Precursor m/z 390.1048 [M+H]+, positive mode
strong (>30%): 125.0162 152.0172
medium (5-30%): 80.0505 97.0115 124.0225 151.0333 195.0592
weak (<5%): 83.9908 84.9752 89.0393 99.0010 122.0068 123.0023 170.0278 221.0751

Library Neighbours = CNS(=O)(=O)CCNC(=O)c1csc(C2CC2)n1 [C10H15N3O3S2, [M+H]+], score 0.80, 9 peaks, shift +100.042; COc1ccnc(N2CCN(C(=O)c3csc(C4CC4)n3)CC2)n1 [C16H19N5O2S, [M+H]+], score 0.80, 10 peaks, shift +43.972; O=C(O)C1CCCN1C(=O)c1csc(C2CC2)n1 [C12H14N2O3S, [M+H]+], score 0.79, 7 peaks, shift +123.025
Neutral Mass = 389.0965
Candidate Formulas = C14H23ClF3N3S2 (+0.3 ppm), C19H20ClN3O2S (+2.7 ppm), C14H20N3O8P (-3.3 ppm); 150 CHNOPSFCl formulas within 10 ppm
Formula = C19H20ClN3O2S
Precursor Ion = C19H21ClN3O2S+
Fragments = 195.0592 C9H11N2OS+, 152.0172 C7H6NOS+, 151.0333 C7H7N2S+, 125.0162 C5H5N2S+, 124.0225 C6H6NS+, 89.0393 C7H5+, 80.0505 C5H6N+
Groups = amide; benzene ring; piperazine; thiazole; aryl chloride
Smiles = O=C(Cc1ccccc1Cl)N1CCN(C(=O)c2csc(C3CC3)n2)CC1
Instrument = Bruker timsTOF Pro 2
Collision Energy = 60 eV
Ccs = 180.7
